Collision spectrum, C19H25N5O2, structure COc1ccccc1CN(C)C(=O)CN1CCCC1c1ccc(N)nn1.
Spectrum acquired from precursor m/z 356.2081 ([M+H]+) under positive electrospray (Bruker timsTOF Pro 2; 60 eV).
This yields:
strong (>30%): 91.055 [C7H7+] 133.064 [C9H9O+] 146.072 [C8H8N3+] 148.087 [C8H10N3+] 149.084 [C7H9N4+]
medium (5-30%): 80.050 [C5H6N+] 82.066 [C5H8N+] 93.071 [C7H9+] 96.056 [C4H6N3+] 121.067 [C8H9O+] 131.061 [C8H7N2+] 135.079 [C9H11O+] 136.087 [C7H10N3+] 177.114 [C9H13N4+]
weak (<5%): 77.039 [C6H5+] 160.087 [C9H10N3+]
